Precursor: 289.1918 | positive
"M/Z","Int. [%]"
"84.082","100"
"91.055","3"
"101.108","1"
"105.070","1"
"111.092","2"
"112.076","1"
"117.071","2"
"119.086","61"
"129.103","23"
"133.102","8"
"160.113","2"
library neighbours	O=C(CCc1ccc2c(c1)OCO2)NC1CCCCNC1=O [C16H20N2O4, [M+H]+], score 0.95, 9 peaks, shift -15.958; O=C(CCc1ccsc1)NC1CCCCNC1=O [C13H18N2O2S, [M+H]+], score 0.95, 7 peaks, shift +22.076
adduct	[M+H]+
candidate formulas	C10H24N8S (+0.2 ppm), C17H24N2O2 (+2.6 ppm), C7H22F2N8O2 (+4.0 ppm); 11 CHNOPSFCl formulas within 10 ppm
formula	C17H24N2O2
fragments	129.103 C6H13N2O+; 119.086 C9H11+; 84.082 C5H10N+
diagnostic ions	91.055 = benzyl/tropylium
smiles	Cc1ccc(CCC(=O)NC2CCCCNC2=O)c(C)c1
instrument	Bruker timsTOF Pro 2
collision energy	40 eV
ccs	167.1
